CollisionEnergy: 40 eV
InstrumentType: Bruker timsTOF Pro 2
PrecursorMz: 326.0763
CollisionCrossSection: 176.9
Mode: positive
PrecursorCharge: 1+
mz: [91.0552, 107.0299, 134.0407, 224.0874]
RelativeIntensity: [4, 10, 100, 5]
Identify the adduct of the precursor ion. [M+H]+. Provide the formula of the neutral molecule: C17H12FN3OS. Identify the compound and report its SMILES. N#Cc1ccc(F)c(CSc2nnc(Cc3ccccc3)o2)c1.
